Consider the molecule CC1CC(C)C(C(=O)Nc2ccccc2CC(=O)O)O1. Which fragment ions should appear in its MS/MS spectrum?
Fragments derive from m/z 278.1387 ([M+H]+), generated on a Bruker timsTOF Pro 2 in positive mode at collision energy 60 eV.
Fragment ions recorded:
strong (>30%): 106.066 132.046
medium (5-30%): 77.039 79.055 81.070 104.050 105.034 134.061
